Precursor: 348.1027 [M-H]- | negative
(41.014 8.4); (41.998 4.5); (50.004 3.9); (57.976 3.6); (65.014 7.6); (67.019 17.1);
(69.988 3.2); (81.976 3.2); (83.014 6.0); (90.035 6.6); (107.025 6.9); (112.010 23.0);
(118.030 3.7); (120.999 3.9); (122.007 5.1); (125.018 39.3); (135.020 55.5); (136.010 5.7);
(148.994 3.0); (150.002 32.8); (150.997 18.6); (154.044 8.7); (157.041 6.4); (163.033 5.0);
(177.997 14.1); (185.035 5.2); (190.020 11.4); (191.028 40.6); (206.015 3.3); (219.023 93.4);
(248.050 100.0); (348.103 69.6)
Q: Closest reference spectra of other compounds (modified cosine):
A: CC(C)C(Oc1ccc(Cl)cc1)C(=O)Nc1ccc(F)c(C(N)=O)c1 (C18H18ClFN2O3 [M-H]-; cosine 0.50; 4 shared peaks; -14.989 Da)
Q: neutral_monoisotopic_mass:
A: 349.1096
Q: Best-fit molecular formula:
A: C16H19N3O4S
Q: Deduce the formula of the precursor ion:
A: C16H18N3O4S-
Q: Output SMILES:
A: CC(C)(C)OC(=O)N1CCc2nc(NC(=O)c3ccoc3)sc2C1
Q: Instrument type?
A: Orbitrap ID-X, MSn scans merged into one pseudo-MS2
Q: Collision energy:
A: merged NCE 20/40/45/60
